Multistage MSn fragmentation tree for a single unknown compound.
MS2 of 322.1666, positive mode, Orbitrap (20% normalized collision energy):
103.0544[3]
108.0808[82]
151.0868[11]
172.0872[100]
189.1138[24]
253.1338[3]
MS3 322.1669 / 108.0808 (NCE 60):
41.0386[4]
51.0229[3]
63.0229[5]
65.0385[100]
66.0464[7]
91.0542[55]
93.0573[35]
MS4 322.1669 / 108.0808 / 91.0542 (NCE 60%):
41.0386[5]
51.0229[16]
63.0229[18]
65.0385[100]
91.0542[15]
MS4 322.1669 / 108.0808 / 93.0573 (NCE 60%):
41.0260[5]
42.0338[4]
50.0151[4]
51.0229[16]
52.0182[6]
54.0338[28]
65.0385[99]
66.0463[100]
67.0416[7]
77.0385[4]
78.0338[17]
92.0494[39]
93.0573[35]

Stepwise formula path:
C18H20N5O+, minus C11H10N4O gives C7H10N+, minus H3N gives C7H7+
C18H20N5O+, minus C11H10N4O gives C7H10N+, minus CH3 gives C6H7N+
{"adduct": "[M+H]+", "formula": "C18H19N5O", "smiles": "Cc1cccc(NC(=O)NC(Cn2nccn2)c2ccccc2)c1"}
